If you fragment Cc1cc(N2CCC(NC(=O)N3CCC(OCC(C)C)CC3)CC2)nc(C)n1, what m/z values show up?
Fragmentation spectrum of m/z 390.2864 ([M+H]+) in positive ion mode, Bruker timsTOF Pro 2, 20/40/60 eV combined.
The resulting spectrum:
dominant (over 30%): m/z 233.1405	390.2881
intermediate (5 to 30%): m/z 190.1346	136.0877
